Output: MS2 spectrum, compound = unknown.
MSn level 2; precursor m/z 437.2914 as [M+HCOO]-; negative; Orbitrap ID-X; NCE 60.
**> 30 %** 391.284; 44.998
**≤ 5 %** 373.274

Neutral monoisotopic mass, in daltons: 392.2927. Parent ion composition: C25H41O6-. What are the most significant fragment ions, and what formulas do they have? 391.284 C24H39O4-; 44.998 CHO2-. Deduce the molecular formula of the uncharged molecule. C24H40O4. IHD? 5. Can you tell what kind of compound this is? Bile acids, alcohols and derivatives. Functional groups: carboxylic acid, alcohol, steroid-type tetracycle. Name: Hyodeoxycholic acid. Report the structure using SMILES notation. CC(CCC(=O)O)C1CCC2C3CC(O)C4CC(O)CCC4(C)C3CCC12C.
